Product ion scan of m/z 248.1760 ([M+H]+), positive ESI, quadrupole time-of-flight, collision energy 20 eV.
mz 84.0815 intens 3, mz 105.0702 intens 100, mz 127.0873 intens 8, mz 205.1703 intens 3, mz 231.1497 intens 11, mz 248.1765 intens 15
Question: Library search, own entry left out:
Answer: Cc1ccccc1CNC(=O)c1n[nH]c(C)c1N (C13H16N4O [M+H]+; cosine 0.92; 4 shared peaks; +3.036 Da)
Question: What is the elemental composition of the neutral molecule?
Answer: C14H21N3O
Question: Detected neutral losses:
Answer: H3N (ammonia) to 231.1497
Question: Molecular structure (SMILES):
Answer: c1(C)ccccc1CNC1CCN(C(N)=O)CC1
